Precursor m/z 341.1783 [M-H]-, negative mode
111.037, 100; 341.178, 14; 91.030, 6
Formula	C19H23FN4O
Precursor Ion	C19H22FN4O-
Rdbe	10
Smiles	c1cccc(CCN2CCC(CNC(=O)Nc3ccncc3F)C2)c1
Instrument	Bruker timsTOF Pro 2
Collision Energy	20/40/60 eV combined
Ccs	198.5
